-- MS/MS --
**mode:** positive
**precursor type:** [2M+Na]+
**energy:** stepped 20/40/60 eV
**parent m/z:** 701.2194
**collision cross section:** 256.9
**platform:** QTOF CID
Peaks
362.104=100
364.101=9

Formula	C16H21NO5S
